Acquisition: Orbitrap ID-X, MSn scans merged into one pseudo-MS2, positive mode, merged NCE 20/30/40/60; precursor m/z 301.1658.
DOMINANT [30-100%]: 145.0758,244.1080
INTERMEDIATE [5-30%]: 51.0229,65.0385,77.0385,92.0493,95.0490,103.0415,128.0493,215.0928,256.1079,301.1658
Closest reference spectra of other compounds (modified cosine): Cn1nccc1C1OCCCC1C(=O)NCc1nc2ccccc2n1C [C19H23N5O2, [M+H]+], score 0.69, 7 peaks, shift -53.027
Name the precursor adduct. [M+H]+
Assigned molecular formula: C16H20N4O2
Proposed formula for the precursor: C16H21N4O2+
Proposed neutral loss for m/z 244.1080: C3H7N
Functional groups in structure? amide; lactam; benzene ring; imidazole
Which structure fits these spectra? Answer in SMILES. CCN1CC(C(=O)NCc2nc3ccccc3n2C)CC1=O
